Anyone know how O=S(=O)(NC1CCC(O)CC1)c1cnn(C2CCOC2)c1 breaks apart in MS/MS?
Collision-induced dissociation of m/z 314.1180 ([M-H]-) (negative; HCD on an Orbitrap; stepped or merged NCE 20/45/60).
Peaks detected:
- 314.118 ... 100
- 137.071 ... 87 C7H9N2O-
- 67.030 ... 7 C3H3N2-
- 63.962 ... 6 O2S-
- 107.061 ... 3 C6H7N2-
- 64.970 ... 3 HO2S-
- 77.965 ... 2 NO2S-
